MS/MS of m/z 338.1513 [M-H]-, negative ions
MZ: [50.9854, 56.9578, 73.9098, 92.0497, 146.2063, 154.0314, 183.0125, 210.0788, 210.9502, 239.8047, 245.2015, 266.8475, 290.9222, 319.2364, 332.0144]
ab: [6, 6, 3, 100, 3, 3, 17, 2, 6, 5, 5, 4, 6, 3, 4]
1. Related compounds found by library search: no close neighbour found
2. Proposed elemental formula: C19H21N3O3
3. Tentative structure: O=C(CCNC(=O)NC1c2ccccc2CC1O)Nc1ccccc1
4. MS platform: Bruker timsTOF Pro 2
5. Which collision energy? 60 eV
6. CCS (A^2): 201.4
